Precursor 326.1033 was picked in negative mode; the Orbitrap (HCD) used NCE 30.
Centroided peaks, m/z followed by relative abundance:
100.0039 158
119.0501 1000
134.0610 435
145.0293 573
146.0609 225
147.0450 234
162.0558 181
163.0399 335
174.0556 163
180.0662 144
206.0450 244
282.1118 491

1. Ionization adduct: [M-H]-
2. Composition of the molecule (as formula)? C18H17NO5
3. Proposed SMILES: O=C(C=Cc1ccc(O)cc1)NC(Cc1ccc(O)cc1)C(=O)O
4. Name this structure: (2S)-3-(4-hydroxyphenyl)-2-[3-(4-hydroxyphenyl)prop-2-enamido]propanoic acid
5. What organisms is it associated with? Theobroma cacao, Allium atroviolaceum
